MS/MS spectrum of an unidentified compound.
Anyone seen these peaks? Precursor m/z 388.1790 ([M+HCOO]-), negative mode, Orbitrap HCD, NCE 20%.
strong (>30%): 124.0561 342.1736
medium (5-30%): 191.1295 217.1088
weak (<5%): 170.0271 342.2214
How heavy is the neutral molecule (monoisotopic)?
343.1808
Calculated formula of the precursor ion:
C19H23FN5O3-
What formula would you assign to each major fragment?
342.1736 C18H21FN5O-, 191.1295 C10H15N4-, 124.0561 C7H7FN-
Annotate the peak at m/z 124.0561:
C7H7FN-
Losses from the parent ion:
CH2O2 (formic acid from the adduct) to 342.1736
Chemical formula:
C18H22FN5O
Total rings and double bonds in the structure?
10
Annotated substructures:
aniline nitrogen; urea; benzene ring; pyrrolidine; pyrimidine; aryl fluoride
Best-matching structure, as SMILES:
Cc1ccc(NC(=O)Nc2c(C)nc(N3CCCC3)nc2C)cc1F
